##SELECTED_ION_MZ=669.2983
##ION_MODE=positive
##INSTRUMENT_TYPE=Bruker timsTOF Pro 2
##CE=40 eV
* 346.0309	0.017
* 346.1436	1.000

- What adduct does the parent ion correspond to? [2M+Na]+
- Formula: C17H22FNO4
- Elemental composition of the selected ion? C34H44F2N2NaO8+
